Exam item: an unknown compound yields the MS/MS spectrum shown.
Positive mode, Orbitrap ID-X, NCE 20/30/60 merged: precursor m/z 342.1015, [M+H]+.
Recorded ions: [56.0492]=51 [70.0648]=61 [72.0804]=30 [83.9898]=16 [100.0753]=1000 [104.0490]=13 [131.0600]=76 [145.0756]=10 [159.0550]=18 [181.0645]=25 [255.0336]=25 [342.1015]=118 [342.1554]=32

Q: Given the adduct [M+H]+, what is the neutral mass? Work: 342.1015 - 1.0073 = 341.0942 Da.
formula_candidates=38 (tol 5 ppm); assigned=C16H15N5O2S; error=-1.2 ppm; rdbe=12
Taking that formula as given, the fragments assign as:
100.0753 C5H10NO+, loss of C11H6N4OS; methylene-morpholinium
70.0648 C4H8N+, loss of C12H8N4O2S
56.0492 C3H6N+, loss of C13H10N4O2S
Cleaved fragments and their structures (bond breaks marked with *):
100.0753 *CN1CCOCC1
Formula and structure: C16H15N5O2S; c1ccc2oc(-c3nn4c(CN5CCOCC5)nnc4s3)cc2c1
